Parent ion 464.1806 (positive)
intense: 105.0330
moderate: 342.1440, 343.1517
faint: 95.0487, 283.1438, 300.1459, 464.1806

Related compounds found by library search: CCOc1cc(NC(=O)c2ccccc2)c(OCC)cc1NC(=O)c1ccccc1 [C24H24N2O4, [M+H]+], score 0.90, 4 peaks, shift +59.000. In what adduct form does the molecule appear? [M+H]+. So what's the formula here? C25H25N3O6. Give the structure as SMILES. CCOc1cc(NC(=O)c2ccc(C)c([N+](=O)[O-])c2)c(OCC)cc1NC(=O)c1ccccc1. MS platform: Orbitrap ID-X. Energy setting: NCE 20%.
